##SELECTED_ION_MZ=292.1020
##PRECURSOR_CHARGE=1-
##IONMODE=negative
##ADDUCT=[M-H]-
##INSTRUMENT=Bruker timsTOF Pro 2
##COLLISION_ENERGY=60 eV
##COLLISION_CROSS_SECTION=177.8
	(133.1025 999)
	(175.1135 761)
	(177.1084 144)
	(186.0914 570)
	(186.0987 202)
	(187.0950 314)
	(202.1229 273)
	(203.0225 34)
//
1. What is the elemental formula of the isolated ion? C15H18NO3S-
2. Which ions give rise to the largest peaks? 202.1229 C13H16NO-, 186.0914 C12H12NO-, 175.1135 C12H15O-, 133.1025 C10H13-
3. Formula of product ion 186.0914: C12H12NO-
4. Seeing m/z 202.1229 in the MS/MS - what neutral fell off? C2H2O2S
5. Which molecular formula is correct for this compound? C15H19NO3S
6. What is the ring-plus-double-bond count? 7
7. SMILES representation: CC(C)(C)c1ccc(C(=O)N2CSCC2C(=O)O)cc1
